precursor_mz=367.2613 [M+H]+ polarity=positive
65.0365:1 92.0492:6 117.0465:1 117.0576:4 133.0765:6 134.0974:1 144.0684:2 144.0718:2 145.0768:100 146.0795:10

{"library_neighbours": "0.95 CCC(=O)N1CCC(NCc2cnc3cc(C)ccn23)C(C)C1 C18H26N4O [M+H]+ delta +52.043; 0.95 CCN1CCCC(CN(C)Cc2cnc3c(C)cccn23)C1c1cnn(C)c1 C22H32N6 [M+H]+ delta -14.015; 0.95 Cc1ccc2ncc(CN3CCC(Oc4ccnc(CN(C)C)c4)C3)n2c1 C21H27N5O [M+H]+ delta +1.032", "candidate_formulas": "C21H30N6 (+2.3 ppm), C25H34O2 (-5.1 ppm), C16H36FN4O2P (-5.4 ppm), C14H35N6O3P (+8.7 ppm); 25 CHNOPSFCl formulas within 10 ppm", "formula": "C21H30N6", "fragments": "145.0768 C9H9N2+; 133.0765 C8H9N2+; 117.0576 C8H7N+; 92.0492 C6H6N+", "groups": "tertiary amine; pyridine; piperidine; imidazole; pyrazole", "smiles": "c1(CN(C)CC2CCCN(C)C2c2cnn(C)c2)cnc2c(C)cccn12", "instrument": "Bruker timsTOF Pro 2", "collision_energy": "60 eV", "ccs": "183.6"}
